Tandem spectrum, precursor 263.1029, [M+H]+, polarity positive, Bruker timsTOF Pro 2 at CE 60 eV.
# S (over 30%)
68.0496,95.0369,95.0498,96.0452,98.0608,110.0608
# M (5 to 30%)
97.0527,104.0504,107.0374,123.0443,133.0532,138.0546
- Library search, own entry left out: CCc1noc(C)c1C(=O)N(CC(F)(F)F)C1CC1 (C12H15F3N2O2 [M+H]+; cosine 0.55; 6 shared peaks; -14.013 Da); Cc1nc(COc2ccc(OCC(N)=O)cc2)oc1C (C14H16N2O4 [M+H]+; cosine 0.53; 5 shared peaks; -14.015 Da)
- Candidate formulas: C13H14N2O4 (+1.0 ppm), C7H15N6O3P (+5.0 ppm), C12H19ClO4 (-6.0 ppm), C13H17ClF2O (+7.7 ppm); 21 CHNOPSFCl formulas within 10 ppm
- Formula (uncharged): C13H14N2O4
- Ring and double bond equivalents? 8
- Compound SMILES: COc1ccc(O)c(NC(=O)c2oc(C)nc2C)c1
